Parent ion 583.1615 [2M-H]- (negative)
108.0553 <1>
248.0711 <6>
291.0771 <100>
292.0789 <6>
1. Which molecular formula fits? C12H13ClN6O
2. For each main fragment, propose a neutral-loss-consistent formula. 291.0771 C12H12ClN6O-; 248.0711 C11H11ClN5-
3. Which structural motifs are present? amide, pyridine, pyrrolidine, aryl chloride
4. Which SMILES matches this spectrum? NC(=O)c1cnc(N2CCC(c3nnc[nH]3)C2)c(Cl)c1
5. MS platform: Bruker timsTOF Pro 2
6. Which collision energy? 20/40/60 eV combined
7. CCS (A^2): 272.1
